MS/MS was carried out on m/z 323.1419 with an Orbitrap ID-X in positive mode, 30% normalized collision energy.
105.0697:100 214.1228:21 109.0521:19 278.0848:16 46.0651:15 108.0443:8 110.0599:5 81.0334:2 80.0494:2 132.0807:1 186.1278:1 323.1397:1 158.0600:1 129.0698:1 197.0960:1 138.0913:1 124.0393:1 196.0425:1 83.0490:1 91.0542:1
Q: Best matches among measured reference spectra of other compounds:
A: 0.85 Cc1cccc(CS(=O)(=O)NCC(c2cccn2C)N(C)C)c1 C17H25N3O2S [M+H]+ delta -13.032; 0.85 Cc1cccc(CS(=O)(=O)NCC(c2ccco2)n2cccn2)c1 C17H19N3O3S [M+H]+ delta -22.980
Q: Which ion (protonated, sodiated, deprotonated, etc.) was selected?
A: [M+H]+
Q: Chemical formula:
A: C16H22N2O3S
Q: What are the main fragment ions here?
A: 278.0848 C14H16NO3S+; 110.0599 C6H8NO+; 109.0521 C6H7NO+; 108.0443 C6H6NO+; 105.0697 C8H9+; 46.0651 C2H8N+
Q: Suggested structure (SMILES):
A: CN(C)C(CNS(=O)(=O)CCc1ccccc1)c1ccco1
